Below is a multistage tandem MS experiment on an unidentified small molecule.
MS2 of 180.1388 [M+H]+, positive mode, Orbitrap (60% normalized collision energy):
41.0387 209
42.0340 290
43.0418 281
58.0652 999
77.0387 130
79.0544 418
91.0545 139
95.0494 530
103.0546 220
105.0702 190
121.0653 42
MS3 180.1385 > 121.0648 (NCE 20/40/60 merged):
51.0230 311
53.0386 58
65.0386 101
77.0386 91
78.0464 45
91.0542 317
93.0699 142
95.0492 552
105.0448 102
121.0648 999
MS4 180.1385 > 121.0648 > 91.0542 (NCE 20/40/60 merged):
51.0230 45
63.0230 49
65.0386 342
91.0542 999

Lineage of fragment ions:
C11H18NO+ -(C3H9N)-> C8H9O+ -(CH2O)-> C7H7+
FORMULA	C11H17NO
CLASS	Phenol ethers
NAME	Mexiletine
SMILES	O(CC(C)N)c1c(C)cccc1C
